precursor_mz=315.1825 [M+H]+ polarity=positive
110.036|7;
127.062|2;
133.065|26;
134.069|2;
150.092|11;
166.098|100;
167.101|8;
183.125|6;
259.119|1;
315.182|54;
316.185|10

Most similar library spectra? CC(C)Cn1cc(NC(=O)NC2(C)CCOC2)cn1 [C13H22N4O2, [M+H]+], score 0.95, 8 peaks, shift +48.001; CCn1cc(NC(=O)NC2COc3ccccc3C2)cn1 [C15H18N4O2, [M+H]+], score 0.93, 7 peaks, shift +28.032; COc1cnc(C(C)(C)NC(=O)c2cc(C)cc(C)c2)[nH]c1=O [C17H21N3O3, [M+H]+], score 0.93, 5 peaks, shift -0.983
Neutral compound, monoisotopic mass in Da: 314.1743
Candidate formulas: C14H23FN4O3 (-0.6 ppm), C17H22N4O2 (+3.0 ppm), C13H28ClFN2O3 (-6.4 ppm), C14H26N4O2S (-7.7 ppm); 28 CHNOPSFCl formulas within 10 ppm
Deduce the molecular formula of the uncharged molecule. C17H22N4O2
Can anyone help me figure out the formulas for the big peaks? 183.125 C8H15N4O+, 166.098 C8H12N3O+, 150.092 C9H12NO+, 133.065 C9H9O+, 110.036 C4H4N3O+
Molecule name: 1-[(1R,2S)-2-hydroxy-2,3-dihydro-1H-inden-1-yl]-3-[1-(2-methylpropyl)-1H-pyrazol-4-yl]urea
Structure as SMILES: CC(C)Cn1cc(NC(=O)NC2c3ccccc3CC2O)cn1
Which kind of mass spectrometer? Bruker timsTOF Pro 2
Energy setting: 20 eV
CCS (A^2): 182.1
